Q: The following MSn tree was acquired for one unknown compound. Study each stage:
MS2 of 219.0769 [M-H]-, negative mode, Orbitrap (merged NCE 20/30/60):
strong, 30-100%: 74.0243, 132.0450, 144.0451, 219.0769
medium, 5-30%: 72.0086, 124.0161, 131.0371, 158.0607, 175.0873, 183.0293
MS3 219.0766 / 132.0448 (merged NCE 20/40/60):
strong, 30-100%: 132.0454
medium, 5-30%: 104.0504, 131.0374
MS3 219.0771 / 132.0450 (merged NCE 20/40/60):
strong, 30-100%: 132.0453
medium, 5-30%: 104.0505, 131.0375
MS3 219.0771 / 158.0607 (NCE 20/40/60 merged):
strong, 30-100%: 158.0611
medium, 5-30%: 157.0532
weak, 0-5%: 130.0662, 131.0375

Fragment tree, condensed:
C11H11N2O3-, minus C3H5NO2 gives C8H6NO-
C11H11N2O3-, minus C3H5NO2 gives C8H6NO-
C11H11N2O3-, minus CH3NO2 gives C10H8NO-
FORMULA	C11H12N2O3
SMILES	NC(Cc1c[nH]c2ccc(O)cc12)C(=O)O
NAME	5-hydroxy-L-tryptophan
REPORTED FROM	Homo sapiens
